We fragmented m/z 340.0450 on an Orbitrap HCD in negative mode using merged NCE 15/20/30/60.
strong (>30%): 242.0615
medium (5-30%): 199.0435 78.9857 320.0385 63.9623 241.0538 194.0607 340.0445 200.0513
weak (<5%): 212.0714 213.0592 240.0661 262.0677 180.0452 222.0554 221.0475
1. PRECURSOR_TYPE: [M-H]-
2. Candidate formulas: C10H16FN3O5S2 (+2.2 ppm), C13H19Cl2FNO2P (+2.4 ppm), C15H13F2NO4S (-3.1 ppm), C13H7F4N5O2 (-3.8 ppm); 50 CHNOPSFCl formulas within 5 ppm
3. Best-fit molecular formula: C15H13F2NO4S
4. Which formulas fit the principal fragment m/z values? 320.0385 C15H11FNO4S-; 242.0615 C14H9FNO2-; 241.0538 C14H8FNO2-; 213.0592 C13H8FNO-; 200.0513 C12H7FNO-; 78.9857 CH3O2S-; 63.9623 O2S-
5. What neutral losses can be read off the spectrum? FH (hydrogen fluoride) to 320.0385
6. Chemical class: Benzenoids > Benzene and substituted derivatives > Diphenylethers
7. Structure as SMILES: CC(=O)c1ccc(NS(C)(=O)=O)c(Oc2ccc(F)cc2F)c1
